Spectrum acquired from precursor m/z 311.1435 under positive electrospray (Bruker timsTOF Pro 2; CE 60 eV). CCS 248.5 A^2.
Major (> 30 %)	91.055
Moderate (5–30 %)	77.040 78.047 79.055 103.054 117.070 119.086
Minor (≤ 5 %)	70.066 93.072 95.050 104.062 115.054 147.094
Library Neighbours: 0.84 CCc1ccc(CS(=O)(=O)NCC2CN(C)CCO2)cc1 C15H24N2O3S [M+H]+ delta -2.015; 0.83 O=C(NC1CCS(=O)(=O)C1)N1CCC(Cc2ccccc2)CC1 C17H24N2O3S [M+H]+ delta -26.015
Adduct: [M+H]+
Candidate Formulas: C12H23FN2O4S (-0.1 ppm), C15H22N2O3S (+3.6 ppm), C14H24ClFO4 (+4.9 ppm), C14H21F3O4 (-9.6 ppm); 37 CHNOPSFCl formulas within 10 ppm
Formula: C15H22N2O3S
Fragments: 117.070 C9H9+; 91.055 C7H7+; 79.055 C6H7+
Diagnostic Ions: 91.055 = benzyl/tropylium; 77.040 = phenyl
Smiles: CC(C)c1ccc(S(=O)(=O)NC2(CC(N)=O)CCC2)cc1
Name: 2-{1-[4-(propan-2-yl)benzenesulfonamido]cyclobutyl}acetamide
